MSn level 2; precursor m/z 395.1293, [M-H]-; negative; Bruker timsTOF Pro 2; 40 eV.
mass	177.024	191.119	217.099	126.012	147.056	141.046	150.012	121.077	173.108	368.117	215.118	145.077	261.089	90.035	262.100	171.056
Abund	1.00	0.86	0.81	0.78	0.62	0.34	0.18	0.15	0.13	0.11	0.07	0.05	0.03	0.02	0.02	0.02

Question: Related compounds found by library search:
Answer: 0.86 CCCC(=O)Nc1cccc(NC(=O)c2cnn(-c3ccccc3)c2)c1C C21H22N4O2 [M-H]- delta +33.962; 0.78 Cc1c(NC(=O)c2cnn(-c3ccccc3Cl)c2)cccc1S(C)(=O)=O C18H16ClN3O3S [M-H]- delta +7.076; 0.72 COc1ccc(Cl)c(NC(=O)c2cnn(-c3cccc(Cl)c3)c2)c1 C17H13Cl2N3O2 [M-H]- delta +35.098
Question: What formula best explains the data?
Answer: C21H21ClN4O2
Question: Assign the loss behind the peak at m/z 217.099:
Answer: C9H7ClN2
Question: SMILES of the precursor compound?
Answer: CCCC(=O)Nc1cccc(NC(=O)c2cnn(-c3ccccc3Cl)c2)c1C
